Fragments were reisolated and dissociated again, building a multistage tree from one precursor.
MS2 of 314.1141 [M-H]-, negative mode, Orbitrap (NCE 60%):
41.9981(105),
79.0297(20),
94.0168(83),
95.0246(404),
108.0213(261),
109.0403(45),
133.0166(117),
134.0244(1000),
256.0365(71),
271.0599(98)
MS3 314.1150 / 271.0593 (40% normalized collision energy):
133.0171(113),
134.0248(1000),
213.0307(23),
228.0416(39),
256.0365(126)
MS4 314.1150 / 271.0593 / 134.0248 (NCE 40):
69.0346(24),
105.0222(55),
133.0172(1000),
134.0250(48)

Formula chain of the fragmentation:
C16H16N3O4-, minus C3H7 gives C13H9N3O4-
Q: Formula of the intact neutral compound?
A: C16H17N3O4
Q: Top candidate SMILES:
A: c12ccc(OC)cc1C(NC(=O)c1cnc(OC)nc1)CCO2
